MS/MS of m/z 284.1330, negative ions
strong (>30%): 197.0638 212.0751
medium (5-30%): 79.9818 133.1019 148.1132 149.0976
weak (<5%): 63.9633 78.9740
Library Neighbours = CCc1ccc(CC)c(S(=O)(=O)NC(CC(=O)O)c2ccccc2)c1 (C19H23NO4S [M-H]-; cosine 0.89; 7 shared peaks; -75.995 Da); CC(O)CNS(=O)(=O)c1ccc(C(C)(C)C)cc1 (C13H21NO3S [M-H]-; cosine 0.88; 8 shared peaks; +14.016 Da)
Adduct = [M-H]-
Neutral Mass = 285.1399
Formula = C14H23NO3S
Smiles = CCC(CO)NS(=O)(=O)c1cc(C(C)C)ccc1C
Name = N-(1-hydroxybutan-2-yl)-2-methyl-5-(propan-2-yl)benzene-1-sulfonamide
Instrument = Bruker timsTOF Pro 2
Collision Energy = 40 eV
Ccs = 167.8
